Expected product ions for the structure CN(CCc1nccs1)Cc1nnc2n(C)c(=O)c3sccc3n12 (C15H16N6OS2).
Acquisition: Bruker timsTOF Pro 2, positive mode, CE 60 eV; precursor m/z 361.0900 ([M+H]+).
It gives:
high, > 30 %: m/z 112.0225 [C5H6NS+]
mid, 5–30 %: m/z 98.0070 [C4H4NS+] 122.0075 [C6H4NS+] 140.0409 [C6H8N2S+] 155.0648 [C7H11N2S+]
low, ≤ 5 %: m/z 107.0623 150.0016
CCS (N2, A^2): 179.9
